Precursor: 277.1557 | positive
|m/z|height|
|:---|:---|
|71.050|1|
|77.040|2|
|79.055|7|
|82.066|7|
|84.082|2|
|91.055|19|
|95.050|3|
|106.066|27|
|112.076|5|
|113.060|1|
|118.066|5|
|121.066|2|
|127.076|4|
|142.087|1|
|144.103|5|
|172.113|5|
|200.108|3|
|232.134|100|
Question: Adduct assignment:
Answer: [M+H]+
Question: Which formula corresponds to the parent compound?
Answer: C15H20N2O3
Question: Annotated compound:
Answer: methyl 1-(2-amino-2-phenylacetyl)piperidine-4-carboxylate
Question: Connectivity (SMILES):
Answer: COC(=O)C1CCN(C(=O)C(N)c2ccccc2)CC1
Question: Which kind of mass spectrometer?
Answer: Bruker timsTOF Pro 2
Question: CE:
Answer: 40 eV
Question: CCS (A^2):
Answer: 163.9
